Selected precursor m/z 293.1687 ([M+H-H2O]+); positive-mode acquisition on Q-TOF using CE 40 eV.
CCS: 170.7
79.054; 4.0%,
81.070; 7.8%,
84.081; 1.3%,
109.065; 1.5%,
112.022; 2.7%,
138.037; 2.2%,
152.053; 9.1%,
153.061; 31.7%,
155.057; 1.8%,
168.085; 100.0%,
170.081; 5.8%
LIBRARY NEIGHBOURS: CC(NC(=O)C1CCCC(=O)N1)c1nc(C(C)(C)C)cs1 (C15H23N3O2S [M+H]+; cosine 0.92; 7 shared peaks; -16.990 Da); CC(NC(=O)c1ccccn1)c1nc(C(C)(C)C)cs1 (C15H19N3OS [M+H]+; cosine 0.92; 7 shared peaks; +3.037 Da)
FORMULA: C16H26N2O2S
PRECURSOR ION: C16H25N2OS+
SMILES: CC(C)(C)c1csc(C(C)NC(=O)CC(C)(O)C2CC2)n1
NAME: N-[1-(4-tert-butyl-1,3-thiazol-2-yl)ethyl]-3-cyclopropyl-3-hydroxybutanamide
